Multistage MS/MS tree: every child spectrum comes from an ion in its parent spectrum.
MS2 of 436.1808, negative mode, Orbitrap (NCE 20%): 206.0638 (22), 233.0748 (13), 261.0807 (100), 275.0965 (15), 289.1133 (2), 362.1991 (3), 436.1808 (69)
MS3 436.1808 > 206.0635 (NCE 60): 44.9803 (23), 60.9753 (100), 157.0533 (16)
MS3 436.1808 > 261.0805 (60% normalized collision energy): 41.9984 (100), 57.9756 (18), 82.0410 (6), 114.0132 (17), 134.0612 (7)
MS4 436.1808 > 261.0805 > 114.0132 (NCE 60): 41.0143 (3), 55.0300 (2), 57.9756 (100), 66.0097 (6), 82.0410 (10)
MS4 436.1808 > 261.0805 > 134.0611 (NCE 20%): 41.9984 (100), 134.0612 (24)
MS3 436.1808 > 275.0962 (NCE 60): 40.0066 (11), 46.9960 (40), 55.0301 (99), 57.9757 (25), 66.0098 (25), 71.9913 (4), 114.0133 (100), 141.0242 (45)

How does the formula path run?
C23H26N5O2S- -(C12H14N4O)-> C11H12NOS-
C23H26N5O2S- -(C11H13NO)-> C12H13N4OS- -(C9H9NO)-> C3H4N3S-
C23H26N5O2S- -(C11H13NO)-> C12H13N4OS- -(C4H5N3S)-> C8H8NO-
C23H26N5O2S- -(C10H11NO)-> C13H15N4OS-
ADDUCT: [M-H]-
FORMULA: C23H27N5O2S
SMILES: CCc1cccc(C)c1NC(=O)CSc1nnc(CNC(=O)c2cccc(C)c2)n1C
